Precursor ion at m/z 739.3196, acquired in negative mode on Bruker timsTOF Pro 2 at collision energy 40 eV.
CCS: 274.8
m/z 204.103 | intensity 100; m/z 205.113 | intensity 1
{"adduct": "[2M-H]-", "formula": "C19H22N4O4", "fragments": "204.103 C12H14NO2-", "smiles": "COCc1cc(NC(=O)N2CCC(c3ccccc3C(=O)O)CC2)ncn1"}
